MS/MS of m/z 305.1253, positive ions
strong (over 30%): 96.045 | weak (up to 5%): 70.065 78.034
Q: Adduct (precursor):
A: [M+H]+
Q: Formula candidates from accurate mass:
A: C14H16N4O4 (+2.9 ppm), C12H18F2N4OS (+3.6 ppm), C14H16F4N2O (-6.1 ppm); 41 CHNOPSFCl formulas within 10 ppm
Q: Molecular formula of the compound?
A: C14H16N4O4
Q: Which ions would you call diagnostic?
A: 70.065 = pyrrolinium (proline/pyrrolidine immonium)
Q: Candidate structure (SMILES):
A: Cc1nn(CC(=O)N2CCC(Oc3ccncc3)C2)c(=O)o1
Q: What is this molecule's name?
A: 5-methyl-3-{2-oxo-2-[(3R)-3-(pyridin-4-yloxy)pyrrolidin-1-yl]ethyl}-2,3-dihydro-1,3,4-oxadiazol-2-one
Q: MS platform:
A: Bruker timsTOF Pro 2
Q: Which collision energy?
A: 60 eV
Q: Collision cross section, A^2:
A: 167.2
